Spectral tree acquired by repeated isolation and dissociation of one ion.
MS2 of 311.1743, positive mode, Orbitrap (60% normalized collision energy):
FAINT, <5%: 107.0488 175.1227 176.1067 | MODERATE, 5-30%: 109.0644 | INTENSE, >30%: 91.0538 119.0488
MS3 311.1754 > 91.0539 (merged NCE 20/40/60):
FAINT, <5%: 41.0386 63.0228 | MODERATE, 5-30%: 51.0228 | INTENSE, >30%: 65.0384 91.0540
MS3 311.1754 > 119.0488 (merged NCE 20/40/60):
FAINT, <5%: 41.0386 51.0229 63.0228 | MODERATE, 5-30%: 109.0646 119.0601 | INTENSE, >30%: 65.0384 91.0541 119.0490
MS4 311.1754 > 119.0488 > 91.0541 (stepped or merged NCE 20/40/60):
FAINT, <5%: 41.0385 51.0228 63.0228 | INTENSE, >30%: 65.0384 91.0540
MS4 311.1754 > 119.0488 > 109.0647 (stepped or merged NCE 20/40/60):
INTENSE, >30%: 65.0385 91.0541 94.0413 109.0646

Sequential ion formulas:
C19H23N2O2+ -(C12H16N2O2)-> C7H7+
C19H23N2O2+ -(C11H16N2O)-> C8H7O+ -(CO)-> C7H7+
Adduct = [M+H]+
Formula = C19H22N2O2
Smiles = Cc1ccccc1C(=O)NCC(C)NC(=O)c1ccccc1C
